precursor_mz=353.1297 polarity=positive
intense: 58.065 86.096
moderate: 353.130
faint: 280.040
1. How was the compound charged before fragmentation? [M+H]+
2. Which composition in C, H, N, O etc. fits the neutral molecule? C18H19F3N2S
3. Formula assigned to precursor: C18H20F3N2S+
4. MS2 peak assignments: 280.040 C14H9F3NS+; 86.096 C5H12N+; 58.065 C3H8N+
5. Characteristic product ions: 58.065 = dimethyliminium
6. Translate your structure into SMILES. c1(C(F)(F)F)ccc2c(c1)N(CCCN(C)C)c1ccccc1S2
7. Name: triflupromazine
8. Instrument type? Orbitrap ID-X
9. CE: NCE 30
